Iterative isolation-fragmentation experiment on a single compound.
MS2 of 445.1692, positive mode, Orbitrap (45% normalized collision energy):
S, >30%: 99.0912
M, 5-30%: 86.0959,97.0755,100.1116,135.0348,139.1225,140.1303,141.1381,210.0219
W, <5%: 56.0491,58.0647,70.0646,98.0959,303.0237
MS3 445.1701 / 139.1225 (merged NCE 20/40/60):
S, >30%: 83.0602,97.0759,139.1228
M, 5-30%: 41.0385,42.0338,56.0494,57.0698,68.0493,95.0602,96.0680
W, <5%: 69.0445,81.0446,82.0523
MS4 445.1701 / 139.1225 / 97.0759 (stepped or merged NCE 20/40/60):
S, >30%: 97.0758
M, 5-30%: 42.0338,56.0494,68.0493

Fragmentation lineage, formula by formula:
C22H26FN4O3S+, minus C14H11FN2O3S gives C8H15N2+, minus C3H6 gives C5H9N2+
Ionization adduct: [M+H]+
Molecular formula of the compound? C22H25FN4O3S
Q: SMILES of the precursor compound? CCCCN1CCN(S(=O)(=O)c2ccccc2-c2nc(-c3ccc(F)cc3)no2)CC1
State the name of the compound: 1-BUTYL-4-{2-[3-(4-FLUOROPHENYL)-1,2,4-OXADIAZOL-5-YL]BENZENESULFONYL}PIPERAZINE
